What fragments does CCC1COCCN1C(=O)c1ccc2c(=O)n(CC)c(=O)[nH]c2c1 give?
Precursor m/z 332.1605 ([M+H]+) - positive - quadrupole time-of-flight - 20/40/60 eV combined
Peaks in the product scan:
30-100% at m/z 217.062 / 332.162.
5-30% at m/z 189.067 / 118.029 / 161.035 / 133.040 / 105.045 / 161.072.
0-5% at m/z 106.029 / 90.034.
Ion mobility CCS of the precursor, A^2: 181.7
